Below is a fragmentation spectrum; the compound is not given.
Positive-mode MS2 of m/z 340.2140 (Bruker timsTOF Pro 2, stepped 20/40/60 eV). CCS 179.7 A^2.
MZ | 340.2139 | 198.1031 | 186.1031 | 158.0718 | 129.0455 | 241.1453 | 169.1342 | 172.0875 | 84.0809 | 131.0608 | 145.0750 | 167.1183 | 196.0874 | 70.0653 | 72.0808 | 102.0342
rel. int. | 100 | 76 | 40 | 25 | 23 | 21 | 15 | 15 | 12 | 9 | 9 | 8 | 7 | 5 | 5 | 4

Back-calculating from [M+H]+, 340.2140 - 1.0073 yields a neutral mass of 339.2067 Da.
10 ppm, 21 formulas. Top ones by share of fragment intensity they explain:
C16H26FN5O2 -1.0 ppm, 21%
C19H25N5O +2.4 ppm, 97%
C17H30N3O2P -2.5 ppm, 21%
C11H29N7O3S +4.3 ppm, 52%
C16H29N5OS -7.5 ppm, 21%
best_formula=C19H25N5O ppm_error=+2.4 rdbe=10
Fragment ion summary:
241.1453 C14H17N4+, loss of C5H9NO
198.1031 C12H12N3+, loss of C7H14N2O
186.1031 C11H12N3+, loss of C8H14N2O
172.0875 C10H10N3+, loss of C9H16N2O
169.1342 C9H17N2O+, loss of C10H9N3
158.0718 C9H8N3+, loss of C10H18N2O
131.0608 C8H7N2+, loss of C11H19N3O
129.0455 C8H5N2+, loss of C11H21N3O
84.0809 C5H10N+, loss of C14H16N4O
Matched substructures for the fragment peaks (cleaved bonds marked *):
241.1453 *CN1CCCN(c2cnc3ccccc3n2)CC1
131.0608 *c1cnc2ccccc2n1
129.0455 *c1cnc2ccccc2n1
These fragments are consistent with 1-(pyrrolidin-1-yl)-2-[4-(quinoxalin-2-yl)-1,4-diazepan-1-yl]ethan-1-one, C19H25N5O (O=C(CN1CCCN(c2cnc3ccccc3n2)CC1)N1CCCC1).
